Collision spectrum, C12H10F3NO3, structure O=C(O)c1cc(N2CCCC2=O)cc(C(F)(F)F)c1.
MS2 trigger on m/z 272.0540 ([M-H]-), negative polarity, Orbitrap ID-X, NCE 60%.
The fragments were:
84.045/100 (C4H6NO-), 143.011/29 (C7H2F3-), 228.064/13 (C11H9F3NO-), 41.998/10 (CNO-), 92.995/7
